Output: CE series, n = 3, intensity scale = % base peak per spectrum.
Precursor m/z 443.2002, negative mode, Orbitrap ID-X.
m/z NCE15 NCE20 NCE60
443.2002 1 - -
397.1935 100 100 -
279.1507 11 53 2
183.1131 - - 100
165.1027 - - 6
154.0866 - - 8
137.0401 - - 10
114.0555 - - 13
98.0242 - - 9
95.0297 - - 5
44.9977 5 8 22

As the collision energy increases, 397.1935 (C23H26FN2O3-) gives way to 183.1131 (C9H15N2O2-) as the dominant ion.
Q: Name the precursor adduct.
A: [M+HCOO]-
Q: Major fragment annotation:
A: 397.1935 C23H26FN2O3-, 183.1131 C9H15N2O2-, 114.0555 C5H8NO2-
Q: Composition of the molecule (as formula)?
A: C23H27FN2O3
Q: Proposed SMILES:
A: CC(O)(CNC(=O)C1CCCN(C(=O)Cc2ccccc2)C1)c1ccc(F)cc1
